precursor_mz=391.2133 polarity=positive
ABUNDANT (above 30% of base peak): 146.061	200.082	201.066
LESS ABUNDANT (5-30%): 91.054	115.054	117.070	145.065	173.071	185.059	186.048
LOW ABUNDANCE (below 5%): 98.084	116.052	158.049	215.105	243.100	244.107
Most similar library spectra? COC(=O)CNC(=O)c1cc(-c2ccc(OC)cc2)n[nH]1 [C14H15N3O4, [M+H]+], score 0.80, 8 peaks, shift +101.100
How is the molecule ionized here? [M+H]+
Formulas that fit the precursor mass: C23H26N4O2 (+1.1 ppm), C20H27FN4O3 (-1.8 ppm), C17H31ClN4O4 (+6.8 ppm), C16H31N4O5P (+7.2 ppm), C23H31FO2S (+8.1 ppm); 76 CHNOPSFCl formulas within 10 ppm
What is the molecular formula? C23H26N4O2
SMILES: COc1ccc(-c2cc(C(=O)N3CCN(C)CC3Cc3ccccc3)[nH]n2)cc1
Name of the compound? 2-benzyl-1-[3-(4-methoxyphenyl)-1H-pyrazole-5-carbonyl]-4-methylpiperazine
Instrument: Bruker timsTOF Pro 2
Which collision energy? 60 eV
Collision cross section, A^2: 204.0
